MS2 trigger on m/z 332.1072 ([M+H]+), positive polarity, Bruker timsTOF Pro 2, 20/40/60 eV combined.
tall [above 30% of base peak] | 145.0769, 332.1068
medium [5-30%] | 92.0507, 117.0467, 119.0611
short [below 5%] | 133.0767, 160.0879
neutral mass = 331.0991
formula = C16H17N3O3S
rdbe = 10
groups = methoxy, sulfonamide, benzene ring, pyridine, imidazole
smiles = c1ccc2nc(CNS(=O)(=O)c3ccc(OC)cc3)cn2c1C
name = 4-methoxy-N-({5-methylimidazo[1,2-a]pyridin-2-yl}methyl)benzene-1-sulfonamide
